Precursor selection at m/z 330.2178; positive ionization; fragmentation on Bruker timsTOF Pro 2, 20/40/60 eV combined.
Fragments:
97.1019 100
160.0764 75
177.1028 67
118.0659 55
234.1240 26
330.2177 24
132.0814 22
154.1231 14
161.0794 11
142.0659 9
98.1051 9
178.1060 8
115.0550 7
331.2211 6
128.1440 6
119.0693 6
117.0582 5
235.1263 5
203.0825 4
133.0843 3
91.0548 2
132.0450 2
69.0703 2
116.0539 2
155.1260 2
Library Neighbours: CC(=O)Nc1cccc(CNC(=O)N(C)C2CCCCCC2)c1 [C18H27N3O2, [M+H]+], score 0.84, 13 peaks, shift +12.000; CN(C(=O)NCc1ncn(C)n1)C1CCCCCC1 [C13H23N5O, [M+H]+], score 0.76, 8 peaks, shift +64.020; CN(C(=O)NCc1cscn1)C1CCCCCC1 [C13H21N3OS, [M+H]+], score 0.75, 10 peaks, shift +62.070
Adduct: [M+H]+
Formula: C19H27N3O2
Fragments: 234.1240 C12H16N3O2+; 177.1028 C10H13N2O+; 160.0764 C10H10NO+; 118.0659 C8H8N+; 97.1019 C7H13+
Groups: lactam, urea, benzene ring
Smiles: CN(C(=O)NCC1CC(=O)Nc2ccccc21)C1CCCCCC1
